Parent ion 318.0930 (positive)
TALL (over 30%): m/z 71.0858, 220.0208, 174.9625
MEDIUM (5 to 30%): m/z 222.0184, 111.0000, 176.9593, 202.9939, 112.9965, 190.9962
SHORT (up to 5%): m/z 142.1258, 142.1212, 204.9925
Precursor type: [M+H]+. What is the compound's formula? C14H20ClNO3S. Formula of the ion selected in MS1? C14H21ClNO3S+. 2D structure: CCC(CC)C(=O)NCCS(=O)(=O)c1ccc(Cl)cc1. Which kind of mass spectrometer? Bruker timsTOF Pro 2. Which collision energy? 40 eV. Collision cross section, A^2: 172.3.
